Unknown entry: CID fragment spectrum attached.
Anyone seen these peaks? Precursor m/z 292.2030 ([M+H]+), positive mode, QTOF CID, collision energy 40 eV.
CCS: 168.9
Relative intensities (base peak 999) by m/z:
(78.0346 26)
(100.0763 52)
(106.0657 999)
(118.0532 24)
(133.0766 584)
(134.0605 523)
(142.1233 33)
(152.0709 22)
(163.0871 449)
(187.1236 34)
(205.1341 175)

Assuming [M+H]+, what neutral mass results? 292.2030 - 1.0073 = 291.1957 Da.
Candidates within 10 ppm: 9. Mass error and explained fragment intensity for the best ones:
C13H26FN3O3 -0.3 ppm, 3%
C16H25N3O2 +3.6 ppm, 100%
C11H26ClN7 +6.5 ppm, 40%
C9H22FN9O +8.9 ppm, 11%
Top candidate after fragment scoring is C16H25N3O2 at +3.6 ppm with RDBE 6.
My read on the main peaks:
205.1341 C12H17N2O+, loss of morpholine (C4H9NO)
187.1236 C12H15N2+, loss of C4H11NO2
163.0871 C9H11N2O+, loss of C7H15NO
134.0605 C8H8NO+, loss of C8H18N2O
133.0766 C8H9N2+, loss of C8H17NO2
106.0657 C7H8N+, loss of C9H18N2O2
100.0763 C5H10NO+, loss of C11H16N2O; methylene-morpholinium
Fragmentation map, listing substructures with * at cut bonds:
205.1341 *CC(C)CNC(=O)c1ncccc1CC
163.0871 *CNC(=O)c1ncccc1CC
134.0605 *C(=O)c1ncccc1CC
106.0657 *c1ncccc1CC
Answer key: 3-ethyl-N-[2-methyl-3-(morpholin-4-yl)propyl]pyridine-2-carboxamide (C16H25N3O2); SMILES CCc1cccnc1C(=O)NCC(C)CN1CCOCC1
